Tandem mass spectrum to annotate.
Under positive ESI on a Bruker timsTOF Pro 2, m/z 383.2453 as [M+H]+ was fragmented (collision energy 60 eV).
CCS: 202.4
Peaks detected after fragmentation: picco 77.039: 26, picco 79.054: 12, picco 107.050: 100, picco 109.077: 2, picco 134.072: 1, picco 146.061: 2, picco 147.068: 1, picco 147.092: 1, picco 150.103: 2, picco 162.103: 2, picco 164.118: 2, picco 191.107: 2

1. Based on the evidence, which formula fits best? C22H30N4O2
2. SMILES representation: CCn1cc(C2NC(=O)CCC2NCc2cccc(OC3CCCC3)c2)cn1
